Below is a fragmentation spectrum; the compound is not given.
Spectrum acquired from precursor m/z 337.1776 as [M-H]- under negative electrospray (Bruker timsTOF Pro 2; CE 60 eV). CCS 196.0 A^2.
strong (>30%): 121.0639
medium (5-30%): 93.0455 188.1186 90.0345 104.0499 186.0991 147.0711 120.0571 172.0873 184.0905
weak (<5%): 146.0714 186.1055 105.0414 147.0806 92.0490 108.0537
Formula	C18H22N6O
Groups	amide, pyrrolidine
Smiles	C1(c2nc(C3CC3)n[nH]2)CN(C(=O)c2cnnc(C)c2)CC1C1CC1
